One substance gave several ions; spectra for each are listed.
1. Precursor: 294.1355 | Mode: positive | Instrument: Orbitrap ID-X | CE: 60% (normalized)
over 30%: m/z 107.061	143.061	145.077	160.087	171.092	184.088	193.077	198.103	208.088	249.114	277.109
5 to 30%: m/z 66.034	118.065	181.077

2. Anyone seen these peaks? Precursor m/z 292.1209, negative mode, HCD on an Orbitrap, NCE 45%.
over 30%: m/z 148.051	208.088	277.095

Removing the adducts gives 293.1282 from 294.1355 as [M+H]+, 293.1282 from 292.1209 as [M-H]-.
{"formula": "C16H15N5O", "smiles": "Cc1ccc2ncnc(N3Cc4nc(C)[nH]c(=O)c4C3)c2c1"}
